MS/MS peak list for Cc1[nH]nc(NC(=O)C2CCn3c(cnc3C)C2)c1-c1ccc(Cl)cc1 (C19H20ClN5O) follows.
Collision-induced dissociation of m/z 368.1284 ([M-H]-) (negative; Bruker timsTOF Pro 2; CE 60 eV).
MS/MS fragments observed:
s, > 30 %: 232.0288 [C11H7ClN3O-],206.0490 [C10H9ClN3-] | m, 5–30 %: 175.0061 [C9H4ClN2-],170.0721 [C10H8N3-] | w, ≤ 5 %: 203.0938
CCS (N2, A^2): 192.9
